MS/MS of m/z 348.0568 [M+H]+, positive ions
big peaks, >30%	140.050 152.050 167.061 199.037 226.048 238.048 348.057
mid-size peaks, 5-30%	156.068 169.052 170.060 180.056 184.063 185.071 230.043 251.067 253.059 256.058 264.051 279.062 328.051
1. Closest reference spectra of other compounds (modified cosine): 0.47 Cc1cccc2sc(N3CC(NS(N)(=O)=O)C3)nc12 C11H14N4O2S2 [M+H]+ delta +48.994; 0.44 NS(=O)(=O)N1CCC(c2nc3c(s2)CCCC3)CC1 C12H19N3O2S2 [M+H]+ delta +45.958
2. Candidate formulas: C22H6FN3O (+0.1 ppm), C14H7F6N3O (+0.6 ppm), C13H17NO6S2 (-0.6 ppm), C12H12F3N5S2 (+2.6 ppm); 55 CHNOPSFCl formulas within 5 ppm
3. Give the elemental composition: C14H7F6N3O
4. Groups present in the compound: benzene ring; pyridine; trifluoromethyl
5. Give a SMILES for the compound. FC(F)(F)Oc1ccc(-c2ccc3nnc(C(F)(F)F)n3c2)cc1
6. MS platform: Orbitrap ID-X
7. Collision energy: 60% (normalized)
